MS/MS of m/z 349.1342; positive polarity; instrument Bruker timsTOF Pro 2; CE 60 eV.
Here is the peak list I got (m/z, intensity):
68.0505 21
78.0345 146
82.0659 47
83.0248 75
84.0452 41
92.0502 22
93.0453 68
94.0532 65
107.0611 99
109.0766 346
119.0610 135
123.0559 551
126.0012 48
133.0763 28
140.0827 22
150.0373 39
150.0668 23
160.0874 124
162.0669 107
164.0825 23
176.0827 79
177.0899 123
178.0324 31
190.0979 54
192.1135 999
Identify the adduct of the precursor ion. [M+H]+
Exercise: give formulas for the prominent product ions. 192.1135 C10H14N3O+, 160.0874 C9H10N3+, 123.0559 C6H7N2O+, 119.0610 C7H7N2+, 78.0345 C5H4N+
Which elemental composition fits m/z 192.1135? C10H14N3O+
Interpret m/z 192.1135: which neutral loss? C6H7NO2S
Deduce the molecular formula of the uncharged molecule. C16H20N4O3S
Rings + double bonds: 9
Candidate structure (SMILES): COC(=O)c1nc(C2CCCN2c2nc(C)cc(OC)n2)sc1C
Name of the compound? methyl 2-[1-(4-methoxy-6-methylpyrimidin-2-yl)pyrrolidin-2-yl]-5-methyl-1,3-thiazole-4-carboxylate
